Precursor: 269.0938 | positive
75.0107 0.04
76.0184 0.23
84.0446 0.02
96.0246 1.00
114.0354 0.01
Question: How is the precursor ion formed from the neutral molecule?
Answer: [M+H]+
Question: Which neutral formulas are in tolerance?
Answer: C12H13FN2O4 (+2.2 ppm), C10H15F3N2OS (+3.0 ppm), C11H18ClFO4 (-4.6 ppm), C13H14F2N2S (+7.3 ppm); 28 CHNOPSFCl formulas within 10 ppm
Question: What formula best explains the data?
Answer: C12H13FN2O4
Question: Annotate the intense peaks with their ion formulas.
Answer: 96.0246 C5H3FN+, 76.0184 C5H2N+, 75.0107 C5HN+
Question: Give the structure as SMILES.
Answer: COC1(C(=O)O)CCN(C(=O)c2ccc(F)cn2)C1
Question: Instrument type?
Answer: Bruker timsTOF Pro 2
Question: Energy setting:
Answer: 60 eV
Question: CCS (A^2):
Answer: 154.2
